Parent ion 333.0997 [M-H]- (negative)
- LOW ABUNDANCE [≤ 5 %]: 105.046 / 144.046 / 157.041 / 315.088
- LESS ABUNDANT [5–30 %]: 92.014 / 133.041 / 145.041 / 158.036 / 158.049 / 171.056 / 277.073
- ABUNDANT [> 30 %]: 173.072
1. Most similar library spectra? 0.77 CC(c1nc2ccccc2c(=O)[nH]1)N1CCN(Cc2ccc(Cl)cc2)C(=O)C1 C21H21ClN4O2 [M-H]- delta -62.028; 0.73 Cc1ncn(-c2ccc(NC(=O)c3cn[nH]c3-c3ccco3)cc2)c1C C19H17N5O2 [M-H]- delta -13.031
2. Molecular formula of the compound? C18H14N4O3
3. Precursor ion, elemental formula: C18H13N4O3-
4. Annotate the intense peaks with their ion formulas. 173.072 C10H9N2O-; 171.056 C10H7N2O-; 158.049 C9H6N2O-; 158.036 C8H4N3O-; 145.041 C8H5N2O-
5. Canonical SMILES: C#CCNC(=O)c1ccccc1NC(=O)c1cc(-c2ccco2)[nH]n1
6. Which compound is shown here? 5-(furan-2-yl)-N-{2-[(prop-2-yn-1-yl)carbamoyl]phenyl}-1H-pyrazole-3-carboxamide
7. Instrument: Bruker timsTOF Pro 2
8. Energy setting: 40 eV
9. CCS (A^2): 177.7
